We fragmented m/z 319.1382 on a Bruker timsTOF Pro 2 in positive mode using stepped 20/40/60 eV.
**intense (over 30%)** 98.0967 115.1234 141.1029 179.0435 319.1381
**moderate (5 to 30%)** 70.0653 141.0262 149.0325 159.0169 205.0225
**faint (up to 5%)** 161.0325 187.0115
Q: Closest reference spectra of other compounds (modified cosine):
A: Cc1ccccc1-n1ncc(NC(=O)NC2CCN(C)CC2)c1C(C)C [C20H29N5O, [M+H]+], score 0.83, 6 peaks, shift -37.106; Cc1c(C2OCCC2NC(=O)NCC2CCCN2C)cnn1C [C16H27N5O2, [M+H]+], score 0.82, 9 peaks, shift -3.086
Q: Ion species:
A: [M+H]+
Q: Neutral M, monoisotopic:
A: 318.1304
Q: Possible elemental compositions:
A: C13H17F3N4O2 (+1.8 ppm), C10H18F4N4O3 (-1.8 ppm), C8H18ClF3N8 (+4.5 ppm), C11H23FO9 (-5.3 ppm); 45 CHNOPSFCl formulas within 10 ppm
Q: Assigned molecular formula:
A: C13H17F3N4O2
Q: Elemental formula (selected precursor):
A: C13H18F3N4O2+
Q: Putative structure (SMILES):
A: CN1CCCC(NC(=O)Nc2cc(C(F)(F)F)c[nH]c2=O)C1
